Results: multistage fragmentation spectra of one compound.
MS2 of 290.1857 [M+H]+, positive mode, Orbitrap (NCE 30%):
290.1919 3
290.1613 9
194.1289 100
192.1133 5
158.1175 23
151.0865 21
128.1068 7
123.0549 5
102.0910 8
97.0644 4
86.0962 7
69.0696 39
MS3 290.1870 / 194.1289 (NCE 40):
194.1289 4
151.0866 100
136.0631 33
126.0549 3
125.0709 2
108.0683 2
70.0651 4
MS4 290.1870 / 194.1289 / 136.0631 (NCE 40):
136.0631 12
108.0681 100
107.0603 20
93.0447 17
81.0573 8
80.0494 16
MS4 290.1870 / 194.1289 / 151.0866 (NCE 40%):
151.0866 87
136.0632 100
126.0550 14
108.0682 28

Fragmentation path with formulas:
C16H24N3O2+, minus C6H8O gives C10H16N3O+, minus C3H8N gives C7H8N2O+
C16H24N3O2+, minus C6H8O gives C10H16N3O+, minus C2H5N gives C8H11N2O+
1. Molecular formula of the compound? C16H23N3O2
2. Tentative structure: COc1cc(CCNC(=O)C23CCCC2NCC3)ccn1
3. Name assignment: rac-(3aR,6aS)-N-[2-(2-methoxypyridin-4-yl)ethyl]-octahydrocyclopenta[b]pyrrole-3a-carboxamide
